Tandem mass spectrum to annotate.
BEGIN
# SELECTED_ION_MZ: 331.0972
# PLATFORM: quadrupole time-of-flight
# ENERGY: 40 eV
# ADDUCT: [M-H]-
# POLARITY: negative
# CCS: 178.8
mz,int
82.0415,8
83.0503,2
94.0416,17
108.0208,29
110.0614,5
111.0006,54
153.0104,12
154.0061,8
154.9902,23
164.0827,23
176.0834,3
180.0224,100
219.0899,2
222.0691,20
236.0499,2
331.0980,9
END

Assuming [M-H]-, what neutral mass results? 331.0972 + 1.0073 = 332.1045 Da.
Mass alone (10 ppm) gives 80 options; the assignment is C16H17ClN4O2, error +1.4 ppm, RDBE 10.
Consistent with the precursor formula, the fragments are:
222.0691 C12H13ClNO-, loss of C4H3N3O
180.0224 C9H7ClNO-, loss of C7H9N3O
164.0827 C8H10N3O-, loss of C8H6ClNO
111.0006 C6H4Cl-, loss of C10H12N4O2
108.0208 C4H2N3O-, loss of C12H14ClNO
Putative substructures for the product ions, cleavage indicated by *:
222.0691 *C1CCCN(C(=O)c2ccc(Cl)cc2)C1
111.0006 *c1ccc(Cl)cc1
108.0208 *C(=O)Nc1cn[nH]c1
We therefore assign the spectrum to c1n[nH]cc1NC(=O)C1CCCN(C(=O)c2ccc(Cl)cc2)C1, a compound of formula C16H17ClN4O2.
